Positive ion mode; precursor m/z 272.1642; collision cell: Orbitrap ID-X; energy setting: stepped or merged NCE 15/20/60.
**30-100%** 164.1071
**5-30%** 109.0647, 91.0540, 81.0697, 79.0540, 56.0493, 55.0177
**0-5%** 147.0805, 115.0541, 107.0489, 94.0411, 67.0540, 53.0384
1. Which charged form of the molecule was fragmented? [M+H]+
2. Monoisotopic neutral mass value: 271.1572
3. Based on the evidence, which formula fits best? C17H21NO2
4. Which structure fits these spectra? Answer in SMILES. COc1ccc(C2(NC(=O)C3CC3C3CC3)CC2)cc1
